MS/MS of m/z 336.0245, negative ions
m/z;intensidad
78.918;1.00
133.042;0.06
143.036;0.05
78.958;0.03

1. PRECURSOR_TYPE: [M-H]-
2. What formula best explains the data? C15H16BrNO3
3. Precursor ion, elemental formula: C15H15BrNO3-
4. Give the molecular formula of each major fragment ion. 78.918 Br-
5. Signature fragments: 78.918 = bromide
6. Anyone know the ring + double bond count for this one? 8
7. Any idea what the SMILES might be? Cc1cc(Br)c2c(c1)CN(C(=O)C1CC1C(=O)O)CC2
8. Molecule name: rac-(1R,2R)-2-(5-bromo-7-methyl-1,2,3,4-tetrahydroisoquinoline-2-carbonyl)cyclopropane-1-carboxylic acid
9. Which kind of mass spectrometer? Bruker timsTOF Pro 2
10. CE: 60 eV
11. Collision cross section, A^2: 181.0
